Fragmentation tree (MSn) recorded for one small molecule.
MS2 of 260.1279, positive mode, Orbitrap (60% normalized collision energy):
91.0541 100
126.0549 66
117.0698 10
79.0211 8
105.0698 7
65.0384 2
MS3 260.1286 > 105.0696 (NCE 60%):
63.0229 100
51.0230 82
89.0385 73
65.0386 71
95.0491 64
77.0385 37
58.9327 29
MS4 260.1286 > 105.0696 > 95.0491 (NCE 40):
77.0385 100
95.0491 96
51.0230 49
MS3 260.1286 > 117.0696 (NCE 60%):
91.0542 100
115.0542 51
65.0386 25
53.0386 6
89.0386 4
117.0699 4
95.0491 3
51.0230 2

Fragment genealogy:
C15H18NO3+ -(C7H9NO3)-> C8H9+
C15H18NO3+ -(C6H9NO3)-> C9H9+
adduct: [M+H]+
formula: C15H17NO3
smiles: Cc1c(O)c(=O)ccn1C(CO)Cc1ccccc1
